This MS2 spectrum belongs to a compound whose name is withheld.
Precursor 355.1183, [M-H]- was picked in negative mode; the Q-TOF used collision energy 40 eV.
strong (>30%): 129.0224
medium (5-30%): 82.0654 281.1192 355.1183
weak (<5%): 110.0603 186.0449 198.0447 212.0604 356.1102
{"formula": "C15H21ClN4O4", "smiles": "Cc1c(Cl)c(C(=O)N2CCN(C3(C(=O)O)CCOC3)CC2)nn1C"}
